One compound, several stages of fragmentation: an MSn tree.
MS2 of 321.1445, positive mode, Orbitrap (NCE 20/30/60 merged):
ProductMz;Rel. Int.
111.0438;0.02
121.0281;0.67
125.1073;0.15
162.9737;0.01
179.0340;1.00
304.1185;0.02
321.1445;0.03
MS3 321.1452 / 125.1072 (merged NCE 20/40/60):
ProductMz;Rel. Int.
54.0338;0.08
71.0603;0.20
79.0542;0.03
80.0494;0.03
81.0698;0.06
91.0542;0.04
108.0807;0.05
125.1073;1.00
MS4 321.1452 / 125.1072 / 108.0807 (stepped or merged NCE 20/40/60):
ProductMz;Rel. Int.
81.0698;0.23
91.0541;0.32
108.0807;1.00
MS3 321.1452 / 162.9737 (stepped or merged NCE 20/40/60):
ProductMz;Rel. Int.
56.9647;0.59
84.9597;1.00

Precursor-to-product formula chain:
C16H21N2O5+, minus C9H8O5 gives C7H13N2+, minus H3N gives C7H10N+
What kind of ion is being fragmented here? [M+H]+. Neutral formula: C16H20N2O5. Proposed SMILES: NC(=O)C1CCCC(NC(=O)c2ccc(OCC(=O)O)cc2)C1.
